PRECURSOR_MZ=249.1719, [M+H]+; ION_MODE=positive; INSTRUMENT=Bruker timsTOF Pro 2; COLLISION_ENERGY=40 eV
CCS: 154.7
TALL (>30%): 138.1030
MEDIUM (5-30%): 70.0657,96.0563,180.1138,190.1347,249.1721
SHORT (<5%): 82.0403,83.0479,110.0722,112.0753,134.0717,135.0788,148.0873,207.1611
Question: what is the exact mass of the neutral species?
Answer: 248.1637
Question: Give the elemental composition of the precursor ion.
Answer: C13H21N4O+
Question: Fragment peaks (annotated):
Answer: 190.1347 C11H16N3+; 138.1030 C7H12N3+; 96.0563 C4H6N3+; 83.0479 C5H7O+; 70.0657 C4H8N+
Question: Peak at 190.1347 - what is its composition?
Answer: C11H16N3+
Question: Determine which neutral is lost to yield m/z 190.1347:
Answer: C2H5NO
Question: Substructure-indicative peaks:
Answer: 70.0657 = pyrrolinium (proline/pyrrolidine immonium)
Question: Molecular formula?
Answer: C13H20N4O
Question: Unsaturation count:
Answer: 6
Question: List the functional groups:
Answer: amide, pyrrolidine
Question: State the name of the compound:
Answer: 1-(2-{5H,6H,7H,8H,9H-[1,2,4]triazolo[4,3-a]azepin-3-yl}pyrrolidin-1-yl)ethan-1-one
Question: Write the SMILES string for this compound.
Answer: c12nnc(C3CCCN3C(C)=O)n1CCCCC2
